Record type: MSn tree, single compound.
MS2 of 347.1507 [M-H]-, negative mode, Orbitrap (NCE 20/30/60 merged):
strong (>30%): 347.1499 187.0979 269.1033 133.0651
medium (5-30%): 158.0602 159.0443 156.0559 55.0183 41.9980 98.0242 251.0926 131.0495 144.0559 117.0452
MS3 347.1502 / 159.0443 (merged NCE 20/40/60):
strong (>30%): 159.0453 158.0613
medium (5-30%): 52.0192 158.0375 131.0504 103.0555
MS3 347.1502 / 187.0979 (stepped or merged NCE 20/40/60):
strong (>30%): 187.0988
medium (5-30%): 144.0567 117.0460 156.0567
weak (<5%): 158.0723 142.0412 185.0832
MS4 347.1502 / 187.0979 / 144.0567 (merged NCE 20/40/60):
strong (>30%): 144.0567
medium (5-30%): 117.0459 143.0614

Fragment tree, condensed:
C20H19N4O2-, minus C10H12N4 gives C10H7O2-
C20H19N4O2-, minus C10H8O2 gives C10H11N4-, minus C2H5N gives C8H6N3-
formula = C20H20N4O2
smiles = Cn1cc(-c2ncccc2CNC(=O)CCC(=O)c2ccccc2)cn1
